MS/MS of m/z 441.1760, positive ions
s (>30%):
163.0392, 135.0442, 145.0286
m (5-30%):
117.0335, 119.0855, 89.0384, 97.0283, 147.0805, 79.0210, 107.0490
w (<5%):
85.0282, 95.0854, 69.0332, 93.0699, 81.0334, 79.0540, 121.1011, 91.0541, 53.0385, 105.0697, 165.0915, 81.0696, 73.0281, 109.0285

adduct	[M+H]+
formula	C21H28O10
fragments	163.0392 C9H7O3+; 145.0286 C9H5O2+; 135.0442 C8H7O2+; 117.0335 C8H5O+; 89.0384 C7H5+
instrument	Orbitrap ID-X
collision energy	NCE 60%
